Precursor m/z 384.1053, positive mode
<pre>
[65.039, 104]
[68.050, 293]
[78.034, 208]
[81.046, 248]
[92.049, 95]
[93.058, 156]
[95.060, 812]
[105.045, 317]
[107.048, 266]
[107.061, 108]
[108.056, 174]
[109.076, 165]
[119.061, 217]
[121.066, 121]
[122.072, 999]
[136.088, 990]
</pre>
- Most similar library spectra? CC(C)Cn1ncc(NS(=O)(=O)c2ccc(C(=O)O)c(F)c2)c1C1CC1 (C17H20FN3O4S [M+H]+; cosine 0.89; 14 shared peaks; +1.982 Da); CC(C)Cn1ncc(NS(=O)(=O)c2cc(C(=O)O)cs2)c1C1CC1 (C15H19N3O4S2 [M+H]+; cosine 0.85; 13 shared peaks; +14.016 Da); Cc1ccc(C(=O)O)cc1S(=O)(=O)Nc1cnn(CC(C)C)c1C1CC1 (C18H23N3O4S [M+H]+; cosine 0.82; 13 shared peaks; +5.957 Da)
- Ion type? [M+H]+
- Formula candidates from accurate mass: C9H18F4N5O5P (-0.4 ppm), C16H21N3O4S2 (+1.8 ppm), C14H26NO5PS2 (-2.6 ppm), C15H20ClF2NO6 (+8.6 ppm); 144 CHNOPSFCl formulas within 10 ppm
- Composition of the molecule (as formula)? C16H21N3O4S2
- Deduced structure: Cc1cc(S(=O)(=O)Nc2cnn(CC(C)C)c2C2CC2)sc1C(=O)O
- Which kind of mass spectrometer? Bruker timsTOF Pro 2
- Energy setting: 60 eV
- Collision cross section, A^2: 188.8
